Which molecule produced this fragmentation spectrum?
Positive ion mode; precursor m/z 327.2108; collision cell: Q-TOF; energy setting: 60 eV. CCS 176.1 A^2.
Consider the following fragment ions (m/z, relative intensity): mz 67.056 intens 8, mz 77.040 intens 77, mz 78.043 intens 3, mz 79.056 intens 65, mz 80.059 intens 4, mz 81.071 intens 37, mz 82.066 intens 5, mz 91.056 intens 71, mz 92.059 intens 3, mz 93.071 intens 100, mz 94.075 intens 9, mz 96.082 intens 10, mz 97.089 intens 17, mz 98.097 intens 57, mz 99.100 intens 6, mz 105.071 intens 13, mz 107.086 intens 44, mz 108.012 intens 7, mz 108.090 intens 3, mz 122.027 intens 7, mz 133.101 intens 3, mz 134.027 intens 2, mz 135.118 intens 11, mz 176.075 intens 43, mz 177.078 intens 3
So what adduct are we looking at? [M+H]+. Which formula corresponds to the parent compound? C17H30N2O2S. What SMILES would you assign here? CS(=O)(=O)N1CCC(CNC2CC3CC2C2CCCC32)CC1.
